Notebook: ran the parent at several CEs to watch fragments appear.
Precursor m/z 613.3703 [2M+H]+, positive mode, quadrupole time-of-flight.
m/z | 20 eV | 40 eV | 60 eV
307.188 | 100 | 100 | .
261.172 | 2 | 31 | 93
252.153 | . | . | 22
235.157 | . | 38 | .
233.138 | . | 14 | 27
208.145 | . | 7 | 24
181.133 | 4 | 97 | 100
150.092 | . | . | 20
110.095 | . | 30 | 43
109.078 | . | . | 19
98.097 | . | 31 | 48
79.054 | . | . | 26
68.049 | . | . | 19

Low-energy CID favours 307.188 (C14H23N6O2+), whereas high-energy CID favours 181.133 (C10H17N2O+).
formula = C14H22N6O2
smiles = c1(CC)noc(CNC2CCCCC2n2cc(CO)nn2)n1
